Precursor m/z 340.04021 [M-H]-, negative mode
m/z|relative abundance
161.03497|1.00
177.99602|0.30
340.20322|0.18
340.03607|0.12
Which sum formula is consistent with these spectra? C16H11N3O4S. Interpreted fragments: 177.99602 C8H4NO2S-; 161.03497 C8H5N2O2-. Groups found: amide, nitro, benzene ring, thiophene. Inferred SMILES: NC(=O)c1ccc(NC(=O)c2cc3cc([N+](=O)[O-])ccc3s2)cc1. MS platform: Orbitrap ID-X. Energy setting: 20% (normalized).
